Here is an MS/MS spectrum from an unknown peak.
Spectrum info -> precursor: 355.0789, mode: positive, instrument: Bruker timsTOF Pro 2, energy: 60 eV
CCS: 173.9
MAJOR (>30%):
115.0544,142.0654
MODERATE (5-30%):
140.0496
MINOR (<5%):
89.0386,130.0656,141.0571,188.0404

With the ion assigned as [M+H]+, the free molecule has mass 355.0789 - 1.0073 = 354.0716.
formula_candidates=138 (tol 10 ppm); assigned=C15H18N2O4S2; error=+2.3 ppm; rdbe=8
Key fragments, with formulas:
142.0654 C10H8N+, loss of C5H11NO4S2
140.0496 C10H6N+, loss of C5H13NO4S2
Pieces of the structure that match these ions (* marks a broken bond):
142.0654 *c1cccc2cc(C)cnc12
140.0496 *c1cccc2cc(C)cnc12
Formula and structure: C15H18N2O4S2; Cc1cnc2c(S(=O)(=O)NC3(C)CCS(=O)(=O)C3)cccc2c1
